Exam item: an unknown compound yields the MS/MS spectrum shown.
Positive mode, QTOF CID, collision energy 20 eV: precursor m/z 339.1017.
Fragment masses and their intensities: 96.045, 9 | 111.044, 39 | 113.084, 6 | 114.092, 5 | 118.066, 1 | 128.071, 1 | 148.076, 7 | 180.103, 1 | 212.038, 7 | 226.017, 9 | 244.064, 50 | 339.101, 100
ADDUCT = [M+H]+
NEUTRAL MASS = 338.0936
PRECURSOR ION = C15H19N2O5S+
FRAGMENTS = 244.064 C10H14NO4S+, 226.017 C9H8NO4S+, 212.038 C9H10NO3S+, 111.044 C6H7O2+, 96.045 C5H6NO+
FORMULA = C15H18N2O5S
RDBE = 8
GROUPS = methoxy, sulfonamide, pyridine, pyrrolidine, furan
SMILES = c1ccncc1OCC1CC(OC)CN1S(=O)(=O)c1ccco1
